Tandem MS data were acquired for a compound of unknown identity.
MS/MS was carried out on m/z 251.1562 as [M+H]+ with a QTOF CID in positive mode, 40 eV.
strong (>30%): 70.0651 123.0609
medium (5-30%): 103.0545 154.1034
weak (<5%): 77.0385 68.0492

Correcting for [M+H]+, the parent compound comes out at 251.1562 - 1.0073 = 250.1489 Da.
10 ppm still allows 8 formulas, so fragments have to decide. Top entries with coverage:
C14H19FN2O +3.1 ppm, 100%
C14H22N2S -5.8 ppm, 68%
C17H18N2 +7.7 ppm, 68%
C7H16F2N8 +9.3 ppm, 99%
Formula C14H19FN2O matches the most product ion signal (+3.1 ppm, 6 rings plus double bonds).
Fragments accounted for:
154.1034 C9H13FN+, loss of C5H7NO
123.0609 C8H8F+, loss of C6H12N2O
103.0545 C8H7+, loss of C6H13FN2O
70.0651 C4H8N+, loss of C10H12FNO; pyrrolinium (proline/pyrrolidine immonium)
Likely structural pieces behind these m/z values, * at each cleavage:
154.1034 *N(C)CCc1ccccc1F
123.0609 *CCc1ccccc1F
103.0545 *CCc1ccccc1*
70.0651 *C1CCCN1
Hence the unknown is C(CN(C)C(=O)C1CCCN1)c1ccccc1F, corresponding to C14H19FN2O.
Be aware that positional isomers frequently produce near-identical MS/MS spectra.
